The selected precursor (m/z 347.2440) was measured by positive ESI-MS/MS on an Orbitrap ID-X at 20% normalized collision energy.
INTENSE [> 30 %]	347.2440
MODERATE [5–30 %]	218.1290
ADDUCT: [M+H]+
NEUTRAL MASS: 346.2369
PRECURSOR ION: C19H31N4O2+
FRAGMENTS: 218.1290 C12H16N3O+
FORMULA: C19H30N4O2
SMILES: CCC1(C)CN(C(=O)NCc2cc(C)nc(N3CCCC3)c2)CCO1
